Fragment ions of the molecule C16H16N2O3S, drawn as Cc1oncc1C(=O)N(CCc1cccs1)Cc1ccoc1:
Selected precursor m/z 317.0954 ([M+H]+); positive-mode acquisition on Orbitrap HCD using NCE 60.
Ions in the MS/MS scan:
**S (30-100%)** 81.0332 [C5H5O+]
**M (5-30%)** 53.0384 [C4H5+],110.0233 [C5H4NO2+],111.0260 [C6H7S+]
**W (0-5%)** 43.0177
